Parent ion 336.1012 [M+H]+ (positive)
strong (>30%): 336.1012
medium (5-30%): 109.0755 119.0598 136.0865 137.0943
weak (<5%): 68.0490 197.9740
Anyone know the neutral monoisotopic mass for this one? 335.0940
What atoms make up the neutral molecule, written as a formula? C15H17N3O4S
Major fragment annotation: 137.0943 C7H11N3+; 136.0865 C7H10N3+; 109.0755 C6H9N2+
Contained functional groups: carboxylic acid, sulfonamide, benzene ring, pyrazole
Identify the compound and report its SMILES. Cn1cc(NS(=O)(=O)c2ccc(CC(=O)O)cc2)c(C2CC2)n1
Instrument: Orbitrap ID-X
Which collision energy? NCE 20
